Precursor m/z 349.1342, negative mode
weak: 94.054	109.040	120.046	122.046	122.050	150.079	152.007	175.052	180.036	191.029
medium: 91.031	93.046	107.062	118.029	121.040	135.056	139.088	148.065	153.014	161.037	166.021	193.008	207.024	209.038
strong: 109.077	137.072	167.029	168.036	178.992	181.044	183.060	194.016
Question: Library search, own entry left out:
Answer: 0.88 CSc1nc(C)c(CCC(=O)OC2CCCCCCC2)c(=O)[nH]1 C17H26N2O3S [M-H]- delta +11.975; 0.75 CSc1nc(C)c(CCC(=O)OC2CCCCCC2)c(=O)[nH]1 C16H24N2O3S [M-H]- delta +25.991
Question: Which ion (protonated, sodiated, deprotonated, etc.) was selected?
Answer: [M-H]-
Question: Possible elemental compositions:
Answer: C16H22N4O3S (+0.6 ppm), C12H25ClF2N2O5 (-1.5 ppm), C11H23ClN8OS (+3.1 ppm), C19H24FO3P (-9.2 ppm); 70 CHNOPSFCl formulas within 10 ppm
Question: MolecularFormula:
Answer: C16H22N4O3S
Question: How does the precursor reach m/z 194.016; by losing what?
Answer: C8H15N2O
Question: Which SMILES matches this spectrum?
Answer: CSc1nc(C)c(CCC(=O)OCCc2c(C)n[nH]c2C)c(=O)[nH]1
Question: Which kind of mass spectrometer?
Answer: Bruker timsTOF Pro 2
Question: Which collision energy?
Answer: 60 eV
Question: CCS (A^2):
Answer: 179.1
